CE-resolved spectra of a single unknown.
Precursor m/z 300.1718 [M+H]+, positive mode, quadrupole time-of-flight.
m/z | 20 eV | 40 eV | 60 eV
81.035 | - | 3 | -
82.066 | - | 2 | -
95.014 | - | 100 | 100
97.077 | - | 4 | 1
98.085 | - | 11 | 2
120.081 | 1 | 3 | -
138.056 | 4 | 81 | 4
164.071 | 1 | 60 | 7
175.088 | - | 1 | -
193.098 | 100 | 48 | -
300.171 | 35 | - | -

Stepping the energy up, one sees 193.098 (C10H13N2O2+) lose its lead to 95.014 (C5H3O2+).
Formula	C17H21N3O2
Smiles	Cc1cccc(CCN2CCN(C(=O)c3ccco3)CC2)n1
Name	1-(furan-2-carbonyl)-4-[2-(6-methylpyridin-2-yl)ethyl]piperazine
